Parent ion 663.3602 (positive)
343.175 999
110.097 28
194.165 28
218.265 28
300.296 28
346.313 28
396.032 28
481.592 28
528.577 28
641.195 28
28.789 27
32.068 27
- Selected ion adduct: [2M+Na]+
- Elemental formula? C16H24N4O3
- The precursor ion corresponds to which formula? C32H48N8NaO6+
- Write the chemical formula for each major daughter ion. 343.175 C16H24N4NaO3+
- List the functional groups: alcohol; methoxy; urea; pyrrolidine; pyrimidine
- Translate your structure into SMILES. COCC1CC(O)CN1C(=O)NC1CCc2nc(C)ncc2C1
- Instrument: Bruker timsTOF Pro 2
- CE: 20 eV
- Collision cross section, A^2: 248.8
